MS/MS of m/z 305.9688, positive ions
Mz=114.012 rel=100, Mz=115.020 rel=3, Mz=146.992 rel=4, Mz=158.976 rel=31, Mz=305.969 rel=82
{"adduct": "[M+H]+", "formula": "C10H9Cl2N3S2", "rdbe": "7", "smiles": "Nc1nnc(CSCc2ccc(Cl)cc2Cl)s1", "instrument": "Orbitrap ID-X", "collision_energy": "20% (normalized)"}
